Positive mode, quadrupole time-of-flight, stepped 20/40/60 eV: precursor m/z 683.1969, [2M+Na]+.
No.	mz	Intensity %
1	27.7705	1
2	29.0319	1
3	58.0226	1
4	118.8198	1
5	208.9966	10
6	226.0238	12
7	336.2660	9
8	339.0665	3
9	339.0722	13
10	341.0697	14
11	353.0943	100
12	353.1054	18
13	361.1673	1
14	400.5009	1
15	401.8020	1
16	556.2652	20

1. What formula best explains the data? C14H19FN2O4S
2. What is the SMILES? Cc1ccc(F)cc1S(=O)(=O)NCC1(C(N)=O)CCOCC1
